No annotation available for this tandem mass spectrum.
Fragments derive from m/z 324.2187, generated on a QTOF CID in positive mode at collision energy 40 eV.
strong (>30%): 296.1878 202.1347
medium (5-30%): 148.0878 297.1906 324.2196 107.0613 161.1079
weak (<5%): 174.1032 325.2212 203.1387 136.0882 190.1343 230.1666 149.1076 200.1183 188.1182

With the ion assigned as [M+H]+, the free molecule has mass 324.2187 - 1.0073 = 323.2114.
Formula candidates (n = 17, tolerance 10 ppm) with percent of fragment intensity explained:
C19H25N5 +1.3 ppm, 89%
C16H26FN5O -2.2 ppm, 89%
C18H29NO4 +5.5 ppm, 67%
C13H30ClN5O2 +8.1 ppm, 50%
C12H30N5O3P +8.7 ppm, 50%
Coverage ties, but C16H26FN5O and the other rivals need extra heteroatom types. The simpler C19H25N5 is right (+1.3 ppm; RDBE 10).
Here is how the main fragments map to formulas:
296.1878 C17H22N5+, loss of ethylene (C2H4)
202.1347 C12H16N3+, loss of C7H10N2
174.1032 C10H12N3+, loss of C9H14N2
161.1079 C10H13N2+, loss of C9H13N3
148.0878 C8H10N3+, loss of C11H16N2
107.0613 C6H7N2+, loss of C13H19N3
Substructures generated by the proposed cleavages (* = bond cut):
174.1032 *N1CCC(CNc2ccccn2)C1
161.1079 *CCC(C*)CNc1ccccn1
107.0613 *CNc1ccccn1
Taken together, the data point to Cc1cc(N2CCC(CNc3ccccn3)C2)nc(C2CCC2)n1 (C19H25N5).
